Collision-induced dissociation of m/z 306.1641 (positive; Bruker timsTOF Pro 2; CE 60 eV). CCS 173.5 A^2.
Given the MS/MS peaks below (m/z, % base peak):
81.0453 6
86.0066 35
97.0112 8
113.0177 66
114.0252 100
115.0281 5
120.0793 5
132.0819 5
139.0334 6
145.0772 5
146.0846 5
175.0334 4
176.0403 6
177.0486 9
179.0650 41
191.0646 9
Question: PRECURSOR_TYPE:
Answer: [M+H]+
Question: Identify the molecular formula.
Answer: C16H23N3OS
Question: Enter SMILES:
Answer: Cc1nc2scc(C3CC3)n2c1CNC1COCC1(C)C
